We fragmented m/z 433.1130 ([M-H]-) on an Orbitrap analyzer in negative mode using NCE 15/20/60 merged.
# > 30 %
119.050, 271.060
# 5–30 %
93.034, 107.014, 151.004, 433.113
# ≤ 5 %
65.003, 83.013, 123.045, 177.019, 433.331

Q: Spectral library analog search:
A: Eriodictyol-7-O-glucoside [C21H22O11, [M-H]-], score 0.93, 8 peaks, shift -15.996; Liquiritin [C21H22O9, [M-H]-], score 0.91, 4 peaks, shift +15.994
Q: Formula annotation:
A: C21H22O10
Q: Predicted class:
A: Phenylpropanoids and polyketides > Flavonoids > Flavonoid glycosides
Q: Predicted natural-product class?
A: Shikimates and Phenylpropanoids / Flavonoids / Flavanones
Q: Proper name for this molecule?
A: Prunin
Q: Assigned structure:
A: O=C1CC(c2ccc(O)cc2)Oc2cc(OC3OC(CO)C(O)C(O)C3O)cc(O)c21
